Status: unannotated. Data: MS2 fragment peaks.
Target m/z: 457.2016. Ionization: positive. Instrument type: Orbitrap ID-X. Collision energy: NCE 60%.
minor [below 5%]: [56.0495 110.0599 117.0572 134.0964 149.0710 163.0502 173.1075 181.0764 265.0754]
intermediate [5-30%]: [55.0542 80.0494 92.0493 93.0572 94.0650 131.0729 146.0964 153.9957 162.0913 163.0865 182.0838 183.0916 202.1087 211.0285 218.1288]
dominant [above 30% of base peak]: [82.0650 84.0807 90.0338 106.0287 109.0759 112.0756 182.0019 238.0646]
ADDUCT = [M+H]+
NEUTRAL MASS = 456.1944
PRECURSOR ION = C22H29N6O3S+
FRAGMENTS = 238.0646 C10H12N3O2S+; 182.0019 C6H4N3O2S+; 112.0756 C6H10NO+; 109.0759 C6H9N2+; 106.0287 C6H4NO+; 90.0338 C6H4N+; 84.0807 C5H10N+; 82.0650 C5H8N+
DIAGNOSTIC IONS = 84.0807 = tetrahydropyridinium (piperidine type)
FORMULA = C22H28N6O3S
RDBE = 12
GROUPS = amide, sulfonamide, benzene ring, pyridine, piperidine
NAME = 1-{[1-(BUTAN-2-YL)-1H-1,2,3-BENZOTRIAZOL-5-YL]SULFONYL}-N-[(PYRIDIN-3-YL)METHYL]PIPERIDINE-4-CARBOXAMIDE
SMILES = CCC(C)n1nnc2cc(S(=O)(=O)N3CCC(C(=O)NCc4cccnc4)CC3)ccc21
